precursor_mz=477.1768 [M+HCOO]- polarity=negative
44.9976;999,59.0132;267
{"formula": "C23H28O8", "fragments": "59.0132 C2H3O2-, 44.9976 CHO2-", "diagnostic_ions": "59.0132 = acetate or sugar cross-ring ion", "class": "Prenol lipids", "np_class": "Terpenoids / Diterpenoids", "smiles": "COC(=O)C1CC(OC(C)=O)C(=O)C2C1(C)CCC1C(=O)OC(c3ccoc3)CC12C", "name": "Salvinorin A", "main_genus": "Salvia", "instrument": "Orbitrap ID-X", "collision_energy": "NCE 60%"}
